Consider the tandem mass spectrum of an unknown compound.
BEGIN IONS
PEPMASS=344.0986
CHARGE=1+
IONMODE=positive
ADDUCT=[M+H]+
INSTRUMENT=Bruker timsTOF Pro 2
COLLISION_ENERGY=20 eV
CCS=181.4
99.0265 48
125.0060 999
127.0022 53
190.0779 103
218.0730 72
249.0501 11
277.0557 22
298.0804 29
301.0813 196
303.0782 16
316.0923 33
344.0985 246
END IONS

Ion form [M+H]+; neutral M computed as 344.0986 - 1.0073 = 343.0913.
79 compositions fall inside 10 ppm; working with C16H14FN5OS (+3.0 ppm; RDBE 12).
Main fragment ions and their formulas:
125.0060 C6H5OS+, loss of C10H10FN5
99.0265 C5H7S+, loss of C11H8FN5O
The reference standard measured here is N-[5-(5-cyclopropyl-1H-1,2,3,4-tetrazol-1-yl)-2-fluorophenyl]-3-methylthiophene-2-carboxamide, C16H14FN5OS, Cc1ccsc1C(=O)Nc1cc(-n2nnnc2C2CC2)ccc1F.
